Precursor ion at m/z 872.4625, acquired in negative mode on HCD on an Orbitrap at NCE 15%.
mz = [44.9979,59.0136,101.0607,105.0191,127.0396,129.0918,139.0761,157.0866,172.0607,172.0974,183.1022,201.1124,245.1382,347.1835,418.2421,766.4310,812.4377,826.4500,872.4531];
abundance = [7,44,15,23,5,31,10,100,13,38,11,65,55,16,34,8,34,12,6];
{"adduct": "[M+HCOO]-", "formula": "C42H69NO15", "neutral_losses": "C2H4O2 (acetic acid) to 812.4377", "class": "Carbohydrates and carbohydrate conjugates", "smiles": "COC1C(OC(C)=O)CC(=O)OC(C)CC=CC=CC(O)C(C)CC(CC=O)C1OC1OC(C)C(OC2CC(C)(O)C(OC(=O)CC(C)C)C(C)O2)C(N(C)C)C1O", "name": "josamycin"}
